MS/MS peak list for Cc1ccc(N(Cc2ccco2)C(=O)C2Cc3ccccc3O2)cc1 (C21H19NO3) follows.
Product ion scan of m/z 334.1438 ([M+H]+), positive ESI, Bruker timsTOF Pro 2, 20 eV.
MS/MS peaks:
STRONG (> 30 %) at m/z 81.033; 120.081.
MEDIUM (5–30 %) at m/z 119.050; 266.118; 334.144.
WEAK (≤ 5 %) at m/z 188.108.
Collision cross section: 178.0
